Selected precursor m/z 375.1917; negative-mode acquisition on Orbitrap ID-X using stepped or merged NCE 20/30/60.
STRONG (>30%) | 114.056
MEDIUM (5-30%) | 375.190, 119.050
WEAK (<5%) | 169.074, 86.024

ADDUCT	[M-H]-
CANDIDATE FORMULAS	C17H32ClF3O3 (-0.6 ppm), C15H28F4N2O4 (+1.2 ppm), C20H28N2O5 (-2.2 ppm), C20H31ClF2O2 (+2.4 ppm); 31 CHNOPSFCl formulas within 5 ppm
FORMULA	C20H28N2O5
CLASS	Carboxylic acids and derivatives / Amino acids, peptides, and analogues
SMILES	CC(C)C(C(=O)N1CCCC1C(=O)O)N(C)C(=O)C(O)Cc1ccccc1
